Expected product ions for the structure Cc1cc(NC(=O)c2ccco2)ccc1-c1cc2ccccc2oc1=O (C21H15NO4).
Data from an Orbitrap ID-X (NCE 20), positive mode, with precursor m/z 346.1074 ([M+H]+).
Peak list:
95.0125, 4; 250.0862, 3; 278.0815, 16; 318.1125, 3; 346.1073, 100
